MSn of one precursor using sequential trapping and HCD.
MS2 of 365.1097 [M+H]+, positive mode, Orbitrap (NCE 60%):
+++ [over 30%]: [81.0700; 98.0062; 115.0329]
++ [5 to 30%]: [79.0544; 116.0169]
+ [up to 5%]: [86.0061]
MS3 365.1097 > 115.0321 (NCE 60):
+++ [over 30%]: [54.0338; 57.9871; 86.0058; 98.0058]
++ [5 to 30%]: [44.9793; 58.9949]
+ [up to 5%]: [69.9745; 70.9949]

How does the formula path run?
C16H21N4O2S2+ -(C12H14N2O2S)-> C4H7N2S+
{"formula": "C16H20N4O2S2", "smiles": "O=C(NCc1nccs1)C1CCC(C(=O)NCc2nccs2)CC1"}
